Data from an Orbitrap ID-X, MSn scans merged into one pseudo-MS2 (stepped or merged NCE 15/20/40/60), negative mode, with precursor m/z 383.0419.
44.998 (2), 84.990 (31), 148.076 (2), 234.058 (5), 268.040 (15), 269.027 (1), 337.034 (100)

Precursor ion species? [M+HCOO]-. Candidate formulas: C16H10ClF3N2O (+1.0 ppm), C11H8ClFN8O2 (-1.7 ppm), C12H12F2O9 (-3.7 ppm), C16H12F2O4S (+3.7 ppm); 60 CHNOPSFCl formulas within 5 ppm. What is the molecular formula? C16H10ClF3N2O. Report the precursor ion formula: C17H11ClF3N2O3-. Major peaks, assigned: 337.034 C16H9ClF3N2O-, 84.990 CF3O-. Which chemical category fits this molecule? Aminoquinolines and derivatives. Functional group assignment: aniline nitrogen, benzene ring, pyridine, trifluoromethyl, aryl chloride. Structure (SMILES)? FC(F)(F)Oc1ccc(Nc2ccc3cccc(Cl)c3n2)cc1.
